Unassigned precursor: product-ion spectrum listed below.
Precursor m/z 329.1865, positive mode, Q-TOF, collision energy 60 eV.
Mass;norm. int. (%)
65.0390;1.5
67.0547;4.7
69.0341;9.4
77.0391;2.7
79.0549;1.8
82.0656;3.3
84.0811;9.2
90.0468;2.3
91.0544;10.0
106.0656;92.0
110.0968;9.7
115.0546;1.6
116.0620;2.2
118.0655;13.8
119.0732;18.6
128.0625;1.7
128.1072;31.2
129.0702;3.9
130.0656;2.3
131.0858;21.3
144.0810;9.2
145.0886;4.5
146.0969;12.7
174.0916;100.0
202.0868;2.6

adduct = [M+H]+
neutral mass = 328.1787
fragments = 174.0916 C11H12NO+; 146.0969 C10H12N+; 131.0858 C10H11+; 128.1072 C7H14NO+; 119.0732 C8H9N+; 118.0655 C8H8N+; 106.0656 C7H8N+; 91.0544 C7H7+
formula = C19H24N2O3
groups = amide, lactam, benzene ring, morpholine
smiles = O=C1CCCN1c1ccc(CC(=O)N2CCOC3CCCC32)cc1
name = 1-[4-(2-{octahydrocyclopenta[b][1,4]oxazin-4-yl}-2-oxoethyl)phenyl]pyrrolidin-2-one
